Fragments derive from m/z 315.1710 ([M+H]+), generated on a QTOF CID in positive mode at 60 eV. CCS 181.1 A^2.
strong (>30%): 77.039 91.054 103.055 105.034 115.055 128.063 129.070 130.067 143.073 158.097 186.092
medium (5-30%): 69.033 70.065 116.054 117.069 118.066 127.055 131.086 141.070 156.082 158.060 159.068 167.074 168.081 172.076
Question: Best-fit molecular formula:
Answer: C18H22N2O3
Question: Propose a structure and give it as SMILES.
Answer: o1c(-c2ccccc2)cnc1CCCC(=O)N1CC(C)(OC)C1
